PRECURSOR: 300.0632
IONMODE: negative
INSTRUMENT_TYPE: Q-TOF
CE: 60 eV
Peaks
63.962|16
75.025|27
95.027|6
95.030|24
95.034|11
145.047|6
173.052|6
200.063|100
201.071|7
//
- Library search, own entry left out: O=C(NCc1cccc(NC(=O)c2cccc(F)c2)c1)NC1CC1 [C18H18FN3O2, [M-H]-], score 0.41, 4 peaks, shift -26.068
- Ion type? [M-H]-
- Which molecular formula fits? C12H13F2N3O2S
- Assigned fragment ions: 95.030 C6H4F-, 63.962 O2S-
- Does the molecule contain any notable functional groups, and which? sulfonamide; benzene ring; pyrazole; aryl fluoride
- In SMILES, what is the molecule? Cc1n[nH]c(C)c1NS(=O)(=O)Cc1c(F)cccc1F
